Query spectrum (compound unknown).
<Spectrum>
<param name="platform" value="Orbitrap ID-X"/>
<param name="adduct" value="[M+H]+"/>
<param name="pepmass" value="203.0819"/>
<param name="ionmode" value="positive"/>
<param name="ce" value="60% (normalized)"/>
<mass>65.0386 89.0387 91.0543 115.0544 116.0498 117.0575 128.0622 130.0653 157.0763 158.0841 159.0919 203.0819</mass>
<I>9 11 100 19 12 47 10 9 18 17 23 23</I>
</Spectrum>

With [M+H]+ as the ion type, we get M = 203.0819 - 1.0073 = 202.0746.
Got 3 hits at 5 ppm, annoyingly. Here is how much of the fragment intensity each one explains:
C11H10N2O2 +2.0 ppm, 100%
C6H13F3N2S -2.6 ppm, 0%
C8H11FN2O3 -3.7 ppm, 40%
Fragment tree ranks C11H10N2O2 first (+2.0 ppm, RDBE 8).
Product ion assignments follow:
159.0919 C10H11N2+, loss of carbon dioxide (CO2)
158.0841 C10H10N2+, loss of CHO2
157.0763 C10H9N2+, loss of formic acid (or H2O + CO) (CH2O2)
Annotated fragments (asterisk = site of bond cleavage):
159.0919 *c1ccc2nnc(C)c(C)c2c1
158.0841 *c1ccc2nnc(C)c(C)c2c1
157.0763 *c1ccc2nnc(C)c(C)c2c1
Thus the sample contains 3,4-dimethylcinnoline-6-carboxylic acid (C11H10N2O2), drawn as Cc1nnc2ccc(C(=O)O)cc2c1C.
